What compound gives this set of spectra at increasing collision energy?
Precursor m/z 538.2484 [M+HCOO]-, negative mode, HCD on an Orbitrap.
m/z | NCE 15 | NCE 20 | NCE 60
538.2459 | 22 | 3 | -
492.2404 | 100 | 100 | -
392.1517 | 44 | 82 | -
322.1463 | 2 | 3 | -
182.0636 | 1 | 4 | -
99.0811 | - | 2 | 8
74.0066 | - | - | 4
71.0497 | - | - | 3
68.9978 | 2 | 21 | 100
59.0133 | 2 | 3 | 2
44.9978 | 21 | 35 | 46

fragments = 492.2404 C26H38NO6S-
formula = C26H39NO6S
class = Macrolides and analogues / Epothilones and analogues
smiles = CC(=Cc1csc(C)n1)C1CC2OC2CCCC(C)C(O)C(C)C(=O)C(C)(C)C(O)CC(=O)O1
name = Epothilone A
